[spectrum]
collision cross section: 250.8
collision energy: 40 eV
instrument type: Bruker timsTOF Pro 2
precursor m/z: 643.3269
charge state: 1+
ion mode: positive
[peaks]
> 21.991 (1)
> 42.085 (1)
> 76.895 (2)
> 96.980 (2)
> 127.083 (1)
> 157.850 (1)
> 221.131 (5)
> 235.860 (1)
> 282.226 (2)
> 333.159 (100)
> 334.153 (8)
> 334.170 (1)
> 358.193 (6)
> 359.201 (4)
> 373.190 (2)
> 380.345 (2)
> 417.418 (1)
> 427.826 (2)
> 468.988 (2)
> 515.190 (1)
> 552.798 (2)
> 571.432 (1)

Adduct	[2M+Na]+
Formula	C19H22N2O2
Smiles	c1ccc2c(n1)C(N(CC)C(=O)c1cccc(CO)c1)CCC2
Name	N-ethyl-3-(hydroxymethyl)-N-(5,6,7,8-tetrahydroquinolin-8-yl)benzamide
